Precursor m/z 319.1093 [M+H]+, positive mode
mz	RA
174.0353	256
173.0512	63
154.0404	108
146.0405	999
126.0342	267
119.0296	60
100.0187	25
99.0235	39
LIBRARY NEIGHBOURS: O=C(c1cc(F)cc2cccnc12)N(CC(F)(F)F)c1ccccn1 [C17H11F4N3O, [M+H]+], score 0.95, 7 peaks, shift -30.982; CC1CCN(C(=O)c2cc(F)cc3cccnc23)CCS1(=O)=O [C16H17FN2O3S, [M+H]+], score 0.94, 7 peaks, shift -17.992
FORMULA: C16H15FN2O4
FRAGMENTS: 174.0353 C10H5FNO+, 146.0405 C9H5FN+, 126.0342 C9H4N+
RDBE: 10
SMILES: O=C(O)CC1COCCN1C(=O)c1cc(F)cc2cccnc12
INSTRUMENT: Bruker timsTOF Pro 2
COLLISION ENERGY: 60 eV
CCS: 166.6
